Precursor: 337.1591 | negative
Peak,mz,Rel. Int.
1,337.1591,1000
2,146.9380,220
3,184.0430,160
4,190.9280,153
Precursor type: [M-H]-
Which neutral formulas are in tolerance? C17H26N2O3S (-0.1 ppm), C20H22F4 (+1.8 ppm), C19H27ClO3 (+4.4 ppm); 23 CHNOPSFCl formulas within 5 ppm
Give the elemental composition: C17H26N2O3S
2D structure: CCN(CC)S(=O)(=O)c1ccc(C(=O)NC2CCCCC2)cc1
Instrument: Orbitrap ID-X
CE: 20% (normalized)
